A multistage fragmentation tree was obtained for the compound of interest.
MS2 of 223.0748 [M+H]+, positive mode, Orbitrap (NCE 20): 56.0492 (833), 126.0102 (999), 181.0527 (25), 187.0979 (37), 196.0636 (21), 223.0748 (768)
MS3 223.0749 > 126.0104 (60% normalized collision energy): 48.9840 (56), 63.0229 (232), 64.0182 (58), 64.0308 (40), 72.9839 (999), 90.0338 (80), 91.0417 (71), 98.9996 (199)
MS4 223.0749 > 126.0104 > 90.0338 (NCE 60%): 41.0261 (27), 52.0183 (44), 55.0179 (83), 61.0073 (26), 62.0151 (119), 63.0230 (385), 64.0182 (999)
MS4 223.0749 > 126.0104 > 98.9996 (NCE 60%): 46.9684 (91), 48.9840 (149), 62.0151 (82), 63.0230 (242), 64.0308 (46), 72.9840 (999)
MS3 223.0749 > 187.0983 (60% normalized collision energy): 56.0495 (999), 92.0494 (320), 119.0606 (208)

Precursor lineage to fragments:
C10H12ClN4+ -(C4H7N3)-> C6H5ClN+ -(ClH)-> C6H4N+
C10H12ClN4+ -(C4H7N3)-> C6H5ClN+ -(CHN)-> C5H4Cl+
C10H12ClN4+ -(ClH)-> C10H11N4+
formula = C10H11ClN4
np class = Alkaloids; Nicotinic acid alkaloids
name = Acetamiprid
smiles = CC(=NC#N)N(C)Cc1ccc(Cl)nc1
reported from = Streptomyces canus
